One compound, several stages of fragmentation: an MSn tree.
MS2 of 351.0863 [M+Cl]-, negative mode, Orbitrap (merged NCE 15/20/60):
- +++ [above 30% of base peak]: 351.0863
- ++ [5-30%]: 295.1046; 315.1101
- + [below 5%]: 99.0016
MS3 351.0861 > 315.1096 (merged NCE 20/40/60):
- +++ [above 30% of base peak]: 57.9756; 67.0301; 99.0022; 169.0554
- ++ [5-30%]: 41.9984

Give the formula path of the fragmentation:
C13H18ClF2N4OS- -(ClH)-> C13H17F2N4OS-
Anyone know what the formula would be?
C13H18F2N4OS
Proposed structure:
Cc1nnc(N2CC(NC(=O)C3CCC(F)(F)CC3)C2)s1
